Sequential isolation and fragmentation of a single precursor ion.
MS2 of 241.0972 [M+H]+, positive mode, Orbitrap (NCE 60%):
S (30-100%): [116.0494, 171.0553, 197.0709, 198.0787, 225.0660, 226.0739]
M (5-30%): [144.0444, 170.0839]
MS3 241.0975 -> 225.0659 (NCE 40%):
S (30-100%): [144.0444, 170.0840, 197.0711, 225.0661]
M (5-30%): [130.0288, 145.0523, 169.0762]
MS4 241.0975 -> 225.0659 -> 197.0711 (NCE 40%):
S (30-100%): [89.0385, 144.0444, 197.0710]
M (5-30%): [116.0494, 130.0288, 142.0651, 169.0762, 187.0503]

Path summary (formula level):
C14H13N2O2+ -(CH4)-> C13H9N2O2+ -(CO)-> C12H9N2O+
Q: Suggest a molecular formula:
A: C14H12N2O2
Q: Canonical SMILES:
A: CC(C)c1nc2c([nH]1)C(=O)C(=O)c1ccccc1-2
